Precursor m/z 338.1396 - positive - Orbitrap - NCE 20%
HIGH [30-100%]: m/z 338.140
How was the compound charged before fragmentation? [M+H]+. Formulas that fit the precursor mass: C13H16F5N5 (-0.8 ppm), C21H15N5 (-1.3 ppm), C10H17F2N7O4 (+3.9 ppm), C11H24N5O3PS (-4.2 ppm); 28 CHNOPSFCl formulas within 5 ppm. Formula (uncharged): C21H15N5. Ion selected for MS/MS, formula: C21H16N5+.
